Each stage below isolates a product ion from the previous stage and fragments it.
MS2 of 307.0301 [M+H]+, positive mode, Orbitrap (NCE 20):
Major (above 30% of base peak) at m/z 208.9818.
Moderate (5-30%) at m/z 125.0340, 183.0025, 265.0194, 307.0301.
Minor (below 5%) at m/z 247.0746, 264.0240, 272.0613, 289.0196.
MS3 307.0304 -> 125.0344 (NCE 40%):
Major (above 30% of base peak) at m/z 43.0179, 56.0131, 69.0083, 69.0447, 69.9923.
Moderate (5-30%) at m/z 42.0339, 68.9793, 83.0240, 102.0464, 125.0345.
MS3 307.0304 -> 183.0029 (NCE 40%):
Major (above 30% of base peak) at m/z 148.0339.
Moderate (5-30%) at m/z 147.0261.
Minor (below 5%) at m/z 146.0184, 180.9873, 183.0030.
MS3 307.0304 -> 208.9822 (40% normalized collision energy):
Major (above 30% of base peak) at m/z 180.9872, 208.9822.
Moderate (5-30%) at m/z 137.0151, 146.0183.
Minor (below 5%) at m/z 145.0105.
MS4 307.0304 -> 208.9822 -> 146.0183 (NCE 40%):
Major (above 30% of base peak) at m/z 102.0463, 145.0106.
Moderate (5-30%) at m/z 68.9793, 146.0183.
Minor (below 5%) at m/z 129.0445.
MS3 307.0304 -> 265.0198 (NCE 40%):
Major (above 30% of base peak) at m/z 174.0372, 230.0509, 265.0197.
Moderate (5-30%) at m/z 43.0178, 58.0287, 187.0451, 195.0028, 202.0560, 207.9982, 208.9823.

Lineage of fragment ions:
C14H12ClN2O2S+ -(C9H7ClS)-> C5H5N2O2+
C14H12ClN2O2S+ -(C5H4N2O2)-> C9H8ClS+
C14H12ClN2O2S+ -(C4H6N2O)-> C10H6ClOS+ -(CClO)-> C9H6S+
C14H12ClN2O2S+ -(C2H2O)-> C12H10ClN2OS+
Formula: C14H11ClN2O2S
Smiles: Cc1ccc2c(Cl)c(C(=O)Nc3cc(C)on3)sc2c1
